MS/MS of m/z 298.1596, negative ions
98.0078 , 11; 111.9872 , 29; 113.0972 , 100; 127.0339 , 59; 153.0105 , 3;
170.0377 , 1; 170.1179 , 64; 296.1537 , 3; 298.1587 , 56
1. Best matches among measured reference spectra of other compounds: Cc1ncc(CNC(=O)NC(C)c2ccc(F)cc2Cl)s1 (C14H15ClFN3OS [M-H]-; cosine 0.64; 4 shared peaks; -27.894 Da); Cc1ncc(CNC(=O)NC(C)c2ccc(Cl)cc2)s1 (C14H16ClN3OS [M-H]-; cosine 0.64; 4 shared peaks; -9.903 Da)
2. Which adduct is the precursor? [M-H]-
3. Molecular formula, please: C14H25N3O2S
4. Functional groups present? alcohol, urea, thiazole
5. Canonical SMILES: Cc1ncc(CNC(=O)NCC(C)(C)C(O)C(C)C)s1
6. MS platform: Bruker timsTOF Pro 2
7. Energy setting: stepped 20/40/60 eV
8. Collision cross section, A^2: 174.3
